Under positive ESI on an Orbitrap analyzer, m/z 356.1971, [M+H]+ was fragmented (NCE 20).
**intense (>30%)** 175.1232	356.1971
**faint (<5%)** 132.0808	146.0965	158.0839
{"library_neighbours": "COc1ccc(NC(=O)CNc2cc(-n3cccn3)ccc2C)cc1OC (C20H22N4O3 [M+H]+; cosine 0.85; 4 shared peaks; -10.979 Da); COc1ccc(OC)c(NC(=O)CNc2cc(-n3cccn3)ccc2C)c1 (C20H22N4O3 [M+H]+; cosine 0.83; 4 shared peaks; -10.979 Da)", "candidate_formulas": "C20H25N3O3 (+0.7 ppm), C17H32ClF2NS (-3.9 ppm), C15H25F4N3O2 (+4.3 ppm); 22 CHNOPSFCl formulas within 5 ppm", "formula": "C20H25N3O3", "smiles": "c1cccc(C2CCN(CC(=O)Nc3ccc(OC)c(OC)c3)CC2)n1"}
